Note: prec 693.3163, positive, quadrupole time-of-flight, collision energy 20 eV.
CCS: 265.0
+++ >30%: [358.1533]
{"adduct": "[2M+Na]+", "formula": "C20H21N3O2", "precursor_ion": "C40H42N6NaO4+"}
